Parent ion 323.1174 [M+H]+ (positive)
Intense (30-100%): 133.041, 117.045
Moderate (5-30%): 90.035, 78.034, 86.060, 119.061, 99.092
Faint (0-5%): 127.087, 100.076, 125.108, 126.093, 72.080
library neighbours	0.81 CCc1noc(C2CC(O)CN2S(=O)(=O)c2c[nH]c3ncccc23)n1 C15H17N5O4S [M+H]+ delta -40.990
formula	C14H18N4O3S
fragments	127.087 C6H11N2O+; 125.108 C7H13N2+; 119.061 C7H7N2+; 117.045 C7H5N2+; 100.076 C5H10NO+; 99.092 C5H11N2+; 86.060 C4H8NO+; 78.034 C5H4N+
smiles	CN1CCN(S(=O)(=O)c2c[nH]c3ncccc23)C(C)(C)C1=O
instrument	Bruker timsTOF Pro 2
collision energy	60 eV
ccs	169.3
